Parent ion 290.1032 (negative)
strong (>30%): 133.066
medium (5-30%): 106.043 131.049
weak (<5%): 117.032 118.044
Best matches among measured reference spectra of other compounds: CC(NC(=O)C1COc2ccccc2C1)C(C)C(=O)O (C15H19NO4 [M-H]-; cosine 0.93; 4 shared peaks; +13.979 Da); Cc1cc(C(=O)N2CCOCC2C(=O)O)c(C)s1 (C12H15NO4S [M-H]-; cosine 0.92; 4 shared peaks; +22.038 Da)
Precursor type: [M-H]-
Formula: C15H17NO5
What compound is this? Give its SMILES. O=C(O)C1COCCN1C(=O)C1COc2ccccc2C1
Which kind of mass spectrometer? Bruker timsTOF Pro 2
Collision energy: 60 eV
Collision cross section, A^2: 247.5
